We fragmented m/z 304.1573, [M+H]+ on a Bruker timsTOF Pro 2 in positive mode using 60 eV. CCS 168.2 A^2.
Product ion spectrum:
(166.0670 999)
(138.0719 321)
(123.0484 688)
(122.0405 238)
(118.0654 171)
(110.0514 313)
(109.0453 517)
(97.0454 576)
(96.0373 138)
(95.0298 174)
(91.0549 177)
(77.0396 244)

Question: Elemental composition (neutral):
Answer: C15H18FN5O
Question: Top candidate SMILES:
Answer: Cc1nnc(NC(=O)c2ccc(N(C)C)cc2F)n1C1CC1
